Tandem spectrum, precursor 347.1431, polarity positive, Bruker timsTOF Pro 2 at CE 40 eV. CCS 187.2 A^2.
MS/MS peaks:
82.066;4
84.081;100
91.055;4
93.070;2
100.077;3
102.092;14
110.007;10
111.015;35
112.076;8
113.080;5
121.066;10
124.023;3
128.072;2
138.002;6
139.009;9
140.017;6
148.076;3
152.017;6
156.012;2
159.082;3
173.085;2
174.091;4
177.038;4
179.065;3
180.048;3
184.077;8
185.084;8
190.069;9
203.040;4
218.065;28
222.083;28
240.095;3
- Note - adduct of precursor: [M+H]+
- Empirical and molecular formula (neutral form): C18H22N2O3S
- Compound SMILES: Cc1ccc(OCc2nc(CC(=O)N(C)C3(CO)CC3)cs2)cc1
